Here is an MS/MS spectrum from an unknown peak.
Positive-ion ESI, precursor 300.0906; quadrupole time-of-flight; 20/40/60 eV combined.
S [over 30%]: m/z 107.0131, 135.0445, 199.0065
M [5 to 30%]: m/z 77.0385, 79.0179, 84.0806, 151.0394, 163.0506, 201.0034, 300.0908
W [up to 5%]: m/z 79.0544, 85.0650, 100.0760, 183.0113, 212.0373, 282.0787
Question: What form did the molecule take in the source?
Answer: [M+H]+
Question: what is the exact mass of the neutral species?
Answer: 299.0827
Question: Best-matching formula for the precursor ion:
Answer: C13H18NO5S+
Question: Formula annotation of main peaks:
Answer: 199.0065 C8H7O4S+; 135.0445 C8H7O2+; 107.0131 C6H3O2+
Question: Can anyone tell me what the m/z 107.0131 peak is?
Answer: C6H3O2+
Question: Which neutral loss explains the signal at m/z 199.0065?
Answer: C5H11NO
Question: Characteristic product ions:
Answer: 77.0385 = phenyl
Question: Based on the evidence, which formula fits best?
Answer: C13H17NO5S
Question: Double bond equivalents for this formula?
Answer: 6
Question: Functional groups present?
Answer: sulfonamide, benzene ring
Question: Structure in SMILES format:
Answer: c1cc2c(cc1S(=O)(=O)NCC1CCOC1)OCCO2
